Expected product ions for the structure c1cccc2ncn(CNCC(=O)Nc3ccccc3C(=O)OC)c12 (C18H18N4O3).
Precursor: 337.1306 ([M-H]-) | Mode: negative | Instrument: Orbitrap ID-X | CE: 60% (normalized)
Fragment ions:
{"mz": 131.061, "int": 999} [C8H7N2-] {"mz": 92.050, "int": 536} [C6H6N-] {"mz": 150.055, "int": 335} [C8H8NO2-] {"mz": 175.050, "int": 275} [C9H7N2O2-] {"mz": 135.032, "int": 270} {"mz": 120.045, "int": 265} [C7H6NO-] {"mz": 130.053, "int": 160} [C8H6N2-] {"mz": 91.042, "int": 146} [C6H5N-] {"mz": 44.998, "int": 132} [CHO2-] {"mz": 148.040, "int": 117} [C8H6NO2-] {"mz": 158.072, "int": 112} [C9H8N3-] {"mz": 118.029, "int": 67} [C7H4NO-] {"mz": 132.045, "int": 45} [C8H6NO-] {"mz": 41.998, "int": 43} [CNO-] {"mz": 117.045, "int": 40} [C7H5N2-]
